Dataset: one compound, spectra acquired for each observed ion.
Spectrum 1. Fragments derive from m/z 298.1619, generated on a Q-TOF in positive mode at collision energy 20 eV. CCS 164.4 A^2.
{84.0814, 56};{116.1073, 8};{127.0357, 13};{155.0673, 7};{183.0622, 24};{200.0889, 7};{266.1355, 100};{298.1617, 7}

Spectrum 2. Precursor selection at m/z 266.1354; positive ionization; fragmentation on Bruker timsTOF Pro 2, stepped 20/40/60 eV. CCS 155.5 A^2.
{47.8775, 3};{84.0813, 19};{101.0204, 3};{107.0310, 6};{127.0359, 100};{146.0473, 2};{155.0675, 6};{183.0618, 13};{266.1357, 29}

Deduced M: 297.1546 from 298.1619 as [M+H]+; 297.1543 from 266.1354 as [M+H-CH3OH]+.
Based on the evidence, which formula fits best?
C16H21F2NO2
Annotated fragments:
from the [M+H-CH3OH]+ precursor, 183.0618 C10H9F2O+, 155.0675 C9H9F2+, 127.0359 C7H5F2+, 84.0813 C5H10N+
Structure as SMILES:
C1(NC(=O)CCCc2cc(F)ccc2F)CCC1COC
